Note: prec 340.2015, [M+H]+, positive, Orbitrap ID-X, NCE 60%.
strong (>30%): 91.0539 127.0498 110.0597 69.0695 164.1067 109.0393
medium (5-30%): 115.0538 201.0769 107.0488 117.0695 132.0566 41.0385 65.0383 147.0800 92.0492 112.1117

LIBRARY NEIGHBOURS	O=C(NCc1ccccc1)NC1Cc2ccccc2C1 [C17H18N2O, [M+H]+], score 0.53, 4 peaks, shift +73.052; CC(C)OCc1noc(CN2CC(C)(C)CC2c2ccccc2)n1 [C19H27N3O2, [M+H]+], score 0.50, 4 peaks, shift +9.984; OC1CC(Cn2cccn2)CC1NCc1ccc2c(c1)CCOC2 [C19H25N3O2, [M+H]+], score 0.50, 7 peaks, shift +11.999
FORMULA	C20H25N3O2
NAME	1-(1-cyclopropylethyl)-N-[1-(4-methoxyphenyl)cyclopropyl]-5-methyl-1H-pyrazole-3-carboxamide
SMILES	c1c(C(=O)NC2(c3ccc(OC)cc3)CC2)nn(C(C)C2CC2)c1C
